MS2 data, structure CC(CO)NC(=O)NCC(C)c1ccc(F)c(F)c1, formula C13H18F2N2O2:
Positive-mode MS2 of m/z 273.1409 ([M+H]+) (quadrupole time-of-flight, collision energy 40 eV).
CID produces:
mz,intensity
127.0357,100
76.0759,62
